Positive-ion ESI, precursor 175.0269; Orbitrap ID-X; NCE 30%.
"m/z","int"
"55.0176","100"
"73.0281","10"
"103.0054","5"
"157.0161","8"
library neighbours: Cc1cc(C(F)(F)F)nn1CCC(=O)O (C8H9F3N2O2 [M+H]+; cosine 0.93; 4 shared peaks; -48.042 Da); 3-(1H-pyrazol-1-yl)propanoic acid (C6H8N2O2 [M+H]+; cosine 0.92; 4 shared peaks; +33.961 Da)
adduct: [M+H]+
formula: C6H7ClN2O2
precursor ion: C6H8ClN2O2+
fragments: 157.0161 C6H6ClN2O+; 103.0054 C3H4ClN2+; 73.0281 C3H5O2+; 55.0176 C3H3O+
smiles: O=C(O)CCn1cc(Cl)cn1
